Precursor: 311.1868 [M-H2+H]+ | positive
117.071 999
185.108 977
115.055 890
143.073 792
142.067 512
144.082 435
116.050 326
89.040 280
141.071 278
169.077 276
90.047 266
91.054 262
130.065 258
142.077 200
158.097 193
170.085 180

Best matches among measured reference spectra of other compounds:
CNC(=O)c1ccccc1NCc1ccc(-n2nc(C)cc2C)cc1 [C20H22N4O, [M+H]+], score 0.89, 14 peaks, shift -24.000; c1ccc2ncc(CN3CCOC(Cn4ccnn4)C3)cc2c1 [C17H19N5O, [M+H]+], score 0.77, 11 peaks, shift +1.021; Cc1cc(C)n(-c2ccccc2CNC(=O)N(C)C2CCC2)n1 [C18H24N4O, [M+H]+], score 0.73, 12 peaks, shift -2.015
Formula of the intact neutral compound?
C18H24N4O
Fragment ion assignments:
185.108 C12H13N2+; 144.082 C10H10N+; 143.073 C10H9N+; 142.067 C10H8N+; 117.071 C9H9+; 116.050 C8H6N+; 115.055 C9H7+; 89.040 C7H5+
Structure, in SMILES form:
c1cc(CN2CCC(CC(N)=O)C2)ccc1-n1nc(C)cc1C
Which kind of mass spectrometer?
Bruker timsTOF Pro 2
Collision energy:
60 eV
Collision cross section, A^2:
167.9
